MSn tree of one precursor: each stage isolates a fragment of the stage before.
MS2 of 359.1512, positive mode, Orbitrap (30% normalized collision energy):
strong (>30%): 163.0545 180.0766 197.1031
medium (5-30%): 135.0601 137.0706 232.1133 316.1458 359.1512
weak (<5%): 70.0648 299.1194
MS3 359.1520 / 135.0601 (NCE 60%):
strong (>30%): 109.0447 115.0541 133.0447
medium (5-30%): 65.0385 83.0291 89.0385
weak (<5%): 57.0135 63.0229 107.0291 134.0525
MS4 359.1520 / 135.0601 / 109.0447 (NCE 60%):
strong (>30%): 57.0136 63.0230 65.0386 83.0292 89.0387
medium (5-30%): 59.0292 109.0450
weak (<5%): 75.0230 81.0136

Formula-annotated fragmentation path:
C18H20FN4O3+, minus C9H12N4O3 gives C9H8F+, minus C2H2 gives C7H6F+
Fragmented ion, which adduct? [M+H]+
What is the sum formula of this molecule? C18H19FN4O3
Connectivity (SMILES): Fc1ccccc1C=CCC(=O)NC1CCN(c2cc(=O)[nH]c(=O)[nH]2)C1
